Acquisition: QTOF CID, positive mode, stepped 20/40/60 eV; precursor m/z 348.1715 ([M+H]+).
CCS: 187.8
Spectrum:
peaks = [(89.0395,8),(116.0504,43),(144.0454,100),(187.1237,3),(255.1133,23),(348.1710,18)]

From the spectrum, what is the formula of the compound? C21H21N3O2. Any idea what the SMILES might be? O=C(Nc1ccccc1)C1CCCN(C(=O)c2cc3ccccn3c2)C1.
